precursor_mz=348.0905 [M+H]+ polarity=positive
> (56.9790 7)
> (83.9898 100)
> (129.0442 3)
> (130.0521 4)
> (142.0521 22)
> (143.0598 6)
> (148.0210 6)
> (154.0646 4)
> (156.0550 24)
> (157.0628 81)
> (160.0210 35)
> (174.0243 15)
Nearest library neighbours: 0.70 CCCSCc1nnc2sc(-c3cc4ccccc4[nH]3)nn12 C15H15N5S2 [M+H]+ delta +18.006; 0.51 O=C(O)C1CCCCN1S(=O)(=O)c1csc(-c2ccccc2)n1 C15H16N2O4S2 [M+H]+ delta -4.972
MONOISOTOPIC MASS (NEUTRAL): 347.0841
Which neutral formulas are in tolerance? C14H19Cl2F4N (+0.4 ppm), C10H23ClN3O4PS (-0.9 ppm), C18H13N5OS (-2.5 ppm); 41 CHNOPSFCl formulas within 5 ppm
Formula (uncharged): C18H13N5OS
Annotation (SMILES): n1c(-c2cc3ccccc3[nH]2)sc2nnc(COc3ccccc3)n12
Which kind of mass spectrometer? Orbitrap ID-X
Energy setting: NCE 60
